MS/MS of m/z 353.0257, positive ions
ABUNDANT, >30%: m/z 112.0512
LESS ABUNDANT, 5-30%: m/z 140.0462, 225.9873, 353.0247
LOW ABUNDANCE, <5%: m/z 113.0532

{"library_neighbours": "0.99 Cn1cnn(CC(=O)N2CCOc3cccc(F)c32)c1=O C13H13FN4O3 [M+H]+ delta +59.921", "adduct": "[M+H]+", "neutral_mass": "352.0171", "formula": "C13H13BrN4O3", "smiles": "Cn1cnn(CC(=O)N2CCOc3c(Br)cccc32)c1=O", "instrument": "Bruker timsTOF Pro 2", "collision_energy": "20/40/60 eV combined"}
